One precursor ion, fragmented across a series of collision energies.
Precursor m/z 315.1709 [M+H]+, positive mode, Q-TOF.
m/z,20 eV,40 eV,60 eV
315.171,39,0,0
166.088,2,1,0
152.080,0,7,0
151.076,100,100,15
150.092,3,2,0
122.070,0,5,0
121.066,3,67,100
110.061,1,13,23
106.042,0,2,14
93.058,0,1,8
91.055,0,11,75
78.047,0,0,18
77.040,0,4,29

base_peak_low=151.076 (C9H11O2+); base_peak_high=121.066 (C8H9O+)
Composition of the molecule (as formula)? C18H22N2O3
Give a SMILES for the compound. COc1ccc(CNC2CCOC2c2cccnc2)c(OC)c1
Annotated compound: (2R,3S)-N-[(2,4-dimethoxyphenyl)methyl]-2-(pyridin-3-yl)oxolan-3-amine
